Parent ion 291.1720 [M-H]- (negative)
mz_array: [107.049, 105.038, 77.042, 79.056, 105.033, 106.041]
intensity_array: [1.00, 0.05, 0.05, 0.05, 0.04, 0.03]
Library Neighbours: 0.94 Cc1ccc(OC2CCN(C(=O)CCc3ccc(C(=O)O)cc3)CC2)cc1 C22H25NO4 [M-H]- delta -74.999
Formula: C16H24N2O3
Smiles: CC(C)(CNC(=O)CCCOc1ccc(C)cc1)C(N)=O
Name: N-(2-carbamoyl-2,2-dimethylethyl)-4-(4-methylphenoxy)butanamide
Instrument: Bruker timsTOF Pro 2
Collision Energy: 60 eV
Ccs: 179.1
